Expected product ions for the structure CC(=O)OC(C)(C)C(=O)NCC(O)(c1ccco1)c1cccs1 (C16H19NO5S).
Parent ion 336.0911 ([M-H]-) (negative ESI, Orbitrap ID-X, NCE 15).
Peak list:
m/z  Intensity
41.998  81
59.014  382
102.056  28
103.040  291
144.067  192
149.061  36
166.051  53
179.017  160
191.018  66
192.067  493
210.077  920
226.055  49
252.088  720
268.065  31
294.081  999
336.092  212
